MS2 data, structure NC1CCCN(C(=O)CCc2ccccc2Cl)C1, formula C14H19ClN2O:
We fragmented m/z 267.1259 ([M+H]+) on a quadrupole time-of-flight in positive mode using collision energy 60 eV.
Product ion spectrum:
medium [5-30%]:
139.0318 [C8H8Cl+] 89.0388 [C7H5+] 98.9997
strong [>30%]:
103.0548 [C8H7+] 84.0812 [C5H10N+] 125.0157 [C7H6Cl+] 77.0389 [C6H5+]
